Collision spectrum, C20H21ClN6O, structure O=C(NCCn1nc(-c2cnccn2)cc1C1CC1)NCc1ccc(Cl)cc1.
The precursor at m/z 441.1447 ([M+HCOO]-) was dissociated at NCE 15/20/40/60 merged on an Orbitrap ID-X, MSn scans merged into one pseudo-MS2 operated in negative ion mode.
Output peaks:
big peaks, over 30%: 44.9977 / 185.0827 [C10H9N4-] / 395.1386 [C20H20ClN6O-] | mid-size peaks, 5 to 30%: 441.1444 / 183.0323 [C8H8ClN2O-] | small peaks, up to 5%: 41.9982 [CNO-]
